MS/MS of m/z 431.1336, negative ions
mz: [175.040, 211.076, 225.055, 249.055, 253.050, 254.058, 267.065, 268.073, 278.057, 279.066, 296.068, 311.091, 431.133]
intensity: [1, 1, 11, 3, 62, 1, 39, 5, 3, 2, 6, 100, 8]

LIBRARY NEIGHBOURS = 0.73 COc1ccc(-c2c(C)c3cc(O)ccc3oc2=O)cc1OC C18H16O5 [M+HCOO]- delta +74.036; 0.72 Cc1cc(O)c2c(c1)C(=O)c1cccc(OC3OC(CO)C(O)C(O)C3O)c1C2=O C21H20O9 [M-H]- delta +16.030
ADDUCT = [M-H]-
FORMULA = C22H24O9
FRAGMENTS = 311.091 C18H15O5-; 296.068 C17H12O5-; 278.057 C17H10O4-; 268.073 C16H12O4-; 267.065 C16H11O4-; 253.050 C15H9O4-; 249.055 C16H9O3-; 225.055 C14H9O3-
INSTRUMENT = Orbitrap ID-X
COLLISION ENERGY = merged NCE 15/20/60
